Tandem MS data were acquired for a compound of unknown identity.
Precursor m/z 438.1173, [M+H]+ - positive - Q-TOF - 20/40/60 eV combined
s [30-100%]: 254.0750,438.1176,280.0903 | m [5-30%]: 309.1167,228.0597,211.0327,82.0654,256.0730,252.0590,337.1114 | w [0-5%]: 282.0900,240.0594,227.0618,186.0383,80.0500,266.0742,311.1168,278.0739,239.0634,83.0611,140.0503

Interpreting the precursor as [M+H]+ gives M = 438.1173 - 1.0073, i.e. 437.1100 Da.
Searched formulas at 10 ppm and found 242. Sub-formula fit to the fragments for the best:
C17H20N5O7P 0.0 ppm, 100%
C22H14F3N5O2 +0.1 ppm, 100%
C20H19N7OS2 +1.8 ppm, 100%
Both C20H19N7OS2 and C17H20N5O7P annotate the same product ions, yet the formula is C20H19N7OS2 (+1.8 ppm, RDBE 15).
With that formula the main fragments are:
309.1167 C17H17N4S+, loss of C3H3N3OS
280.0903 C16H14N3S+, loss of C4H6N4OS
254.0750 C14H12N3S+, loss of C6H8N4OS
252.0590 C14H10N3S+, loss of C6H10N4OS
228.0597 C12H10N3S+, loss of C8H10N4OS
211.0327 C12H7N2S+, loss of C8H13N5OS
82.0654 C5H8N+, loss of C15H12N6OS2
Each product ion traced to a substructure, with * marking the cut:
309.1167 *CN1CCN(c2ncnc3sc(-c4ccccc4)cc23)CC1
280.0903 *CCN(CC*)c1ncnc2sc(-c3ccccc3)cc12
228.0597 *N(*)c1ncnc2sc(-c3ccccc3)cc12
211.0327 *c1ncnc2sc(-c3ccccc3)cc12
The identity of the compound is O=C(CN1CCN(c2ncnc3sc(-c4ccccc4)cc23)CC1)Nc1nncs1, formula C20H19N7OS2.
